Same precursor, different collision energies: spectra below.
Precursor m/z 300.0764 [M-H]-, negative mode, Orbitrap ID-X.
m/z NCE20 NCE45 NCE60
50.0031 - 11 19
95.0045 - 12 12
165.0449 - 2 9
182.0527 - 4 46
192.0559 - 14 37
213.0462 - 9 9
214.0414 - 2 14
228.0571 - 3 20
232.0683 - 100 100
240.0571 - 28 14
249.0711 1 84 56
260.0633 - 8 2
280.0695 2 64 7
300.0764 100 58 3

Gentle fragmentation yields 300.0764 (C13H10F4N3O-) as the main ion, while stronger fragmentation makes 232.0683 (C12H8F2N3-) the main ion.
- Neutral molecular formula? C13H11F4N3O
- Propose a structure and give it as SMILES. Cc1nc(Nc2ccc(OC(F)F)cc2)cc(C(F)F)n1
